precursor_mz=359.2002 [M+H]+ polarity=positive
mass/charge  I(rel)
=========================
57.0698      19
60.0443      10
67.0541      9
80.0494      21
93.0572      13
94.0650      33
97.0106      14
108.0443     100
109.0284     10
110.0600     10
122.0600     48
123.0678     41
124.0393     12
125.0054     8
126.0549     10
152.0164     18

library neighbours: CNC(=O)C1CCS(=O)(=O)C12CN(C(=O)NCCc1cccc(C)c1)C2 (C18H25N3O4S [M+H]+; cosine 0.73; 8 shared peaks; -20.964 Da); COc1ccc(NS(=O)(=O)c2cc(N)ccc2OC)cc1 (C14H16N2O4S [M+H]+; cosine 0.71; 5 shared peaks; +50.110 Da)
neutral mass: 358.1926
formula: C17H30N2O4S
fragments: 123.0678 C7H9NO+; 122.0600 C7H8NO+; 108.0443 C6H6NO+
rdbe: 4
smiles: CC(=O)N1CC2(C1)C(C(=O)NC(C)(C)CC(C)(C)C)CCS2(=O)=O
name: 2-acetyl-5,5-dioxo-N-(2,4,4-trimethylpentan-2-yl)-5lambda6-thia-2-azaspiro[3.4]octane-8-carboxamide
instrument: Orbitrap ID-X
collision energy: 60% (normalized)
